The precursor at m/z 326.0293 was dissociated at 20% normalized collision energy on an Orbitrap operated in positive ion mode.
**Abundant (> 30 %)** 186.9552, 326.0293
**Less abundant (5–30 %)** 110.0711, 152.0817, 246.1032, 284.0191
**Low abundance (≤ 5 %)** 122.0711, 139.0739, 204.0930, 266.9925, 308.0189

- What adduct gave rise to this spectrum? [M+H]+
- Give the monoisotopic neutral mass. 325.0226
- Any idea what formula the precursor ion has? C13H14BrFN3O+
- Which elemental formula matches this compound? C13H13BrFN3O
- Identify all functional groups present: amide, benzene ring, pyrazole, aryl fluoride, aryl bromide
- Structure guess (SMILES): CC(=O)N(Cc1cc(F)ccc1Br)c1cnn(C)c1
